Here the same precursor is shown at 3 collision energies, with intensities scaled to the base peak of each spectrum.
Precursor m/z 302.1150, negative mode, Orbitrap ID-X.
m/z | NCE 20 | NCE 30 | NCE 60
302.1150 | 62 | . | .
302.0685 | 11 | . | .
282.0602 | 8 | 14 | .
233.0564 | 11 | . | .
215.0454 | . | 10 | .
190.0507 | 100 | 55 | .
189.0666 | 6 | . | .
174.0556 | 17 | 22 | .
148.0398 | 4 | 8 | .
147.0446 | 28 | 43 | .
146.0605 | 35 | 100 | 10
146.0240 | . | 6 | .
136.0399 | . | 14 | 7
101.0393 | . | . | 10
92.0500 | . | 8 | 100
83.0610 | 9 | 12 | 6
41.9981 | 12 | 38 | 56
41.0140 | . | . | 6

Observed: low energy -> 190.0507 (C10H8NO3-) base peak; high energy -> 92.0500 (C6H6N-) base peak.
{"adduct": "[M-H]-", "fragments": "190.0507 C10H8NO3-; 174.0556 C10H8NO2-; 147.0446 C9H7O2-; 146.0605 C9H8NO-; 136.0399 C7H6NO2-; 92.0500 C6H6N-; 83.0610 C4H7N2-; 41.9981 CNO-", "formula": "C15H17N3O4", "smiles": "CC(C)c1noc(CCC(=O)Nc2ccc(C(=O)O)cc2)n1"}
